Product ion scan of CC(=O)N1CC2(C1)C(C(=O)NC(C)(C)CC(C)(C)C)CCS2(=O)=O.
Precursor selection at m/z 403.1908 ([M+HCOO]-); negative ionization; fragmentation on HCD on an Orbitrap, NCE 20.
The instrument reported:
44.9977 13
64.9697 5 HO2S-
291.2073 9 C17H27N2O2-
293.2229 11 C17H29N2O2-
357.1850 100 C17H29N2O4S-
